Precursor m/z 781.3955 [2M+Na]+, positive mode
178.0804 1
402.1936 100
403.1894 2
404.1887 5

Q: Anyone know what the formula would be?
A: C20H30ClN3O2
Q: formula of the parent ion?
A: C40H60Cl2N6NaO4+
Q: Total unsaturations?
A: 7
Q: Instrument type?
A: Bruker timsTOF Pro 2
Q: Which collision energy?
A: 60 eV
Q: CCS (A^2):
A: 287.7
